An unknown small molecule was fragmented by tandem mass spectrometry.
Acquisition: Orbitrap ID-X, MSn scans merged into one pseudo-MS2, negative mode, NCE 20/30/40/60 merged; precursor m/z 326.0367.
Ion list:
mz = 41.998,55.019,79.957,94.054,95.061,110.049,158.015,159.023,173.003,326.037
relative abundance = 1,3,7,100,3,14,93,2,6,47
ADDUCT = [M-H]-
FORMULA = C13H14ClN3O3S
SMILES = Cc1n[nH]c(C)c1S(=O)(=O)N1CCOc2ccc(Cl)cc21
NAME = 6-chloro-4-[(3,5-dimethyl-1H-pyrazol-4-yl)sulfonyl]-3,4-dihydro-2H-1,4-benzoxazine
